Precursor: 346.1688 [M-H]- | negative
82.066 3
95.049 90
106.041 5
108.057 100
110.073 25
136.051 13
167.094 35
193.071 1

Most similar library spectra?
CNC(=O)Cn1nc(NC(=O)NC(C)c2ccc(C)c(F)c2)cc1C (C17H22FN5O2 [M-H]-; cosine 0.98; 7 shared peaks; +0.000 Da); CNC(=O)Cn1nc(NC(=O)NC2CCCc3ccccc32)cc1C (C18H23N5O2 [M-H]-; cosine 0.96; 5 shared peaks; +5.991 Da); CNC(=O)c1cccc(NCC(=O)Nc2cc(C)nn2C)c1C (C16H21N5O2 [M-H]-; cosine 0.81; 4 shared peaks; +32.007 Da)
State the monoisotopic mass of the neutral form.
347.1758
Neutral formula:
C17H22FN5O2
Fragment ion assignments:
167.094 C7H11N4O-, 110.073 C5H8N3-, 108.057 C5H6N3-
Q: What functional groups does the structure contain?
amide; urea; benzene ring; pyrazole; aryl fluoride
Identify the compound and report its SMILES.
CNC(=O)Cn1nc(NC(=O)NC(C)c2ccc(F)cc2C)cc1C
Instrument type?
Bruker timsTOF Pro 2
Which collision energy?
40 eV
CCS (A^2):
189.3
